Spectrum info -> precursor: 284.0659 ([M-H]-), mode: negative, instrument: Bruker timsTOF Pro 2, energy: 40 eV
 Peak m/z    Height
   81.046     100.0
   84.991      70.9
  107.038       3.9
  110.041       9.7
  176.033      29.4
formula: C12H10F3N3O2
groups: amide, benzene ring, imidazole, trifluoromethyl
name: 2-methyl-N-[4-(trifluoromethoxy)phenyl]-1H-imidazole-4-carboxamide
smiles: Cc1nc(C(=O)Nc2ccc(OC(F)(F)F)cc2)c[nH]1
